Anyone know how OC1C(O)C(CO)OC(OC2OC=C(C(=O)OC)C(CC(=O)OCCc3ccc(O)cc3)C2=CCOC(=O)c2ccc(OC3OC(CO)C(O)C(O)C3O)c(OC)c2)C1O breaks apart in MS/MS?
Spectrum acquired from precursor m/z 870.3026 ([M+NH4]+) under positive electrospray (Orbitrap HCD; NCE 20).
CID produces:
strong (>30%): 121.0648 [C8H9O+] 151.0391 [C8H7O3+]
weak (<5%): 313.0935 [C14H17O8+] 181.0497 [C9H9O4+] 437.1251 [C24H21O8+] 271.0978 [C16H15O4+] 295.0827 [C14H15O7+] 223.0607 [C11H11O5+] 391.1051
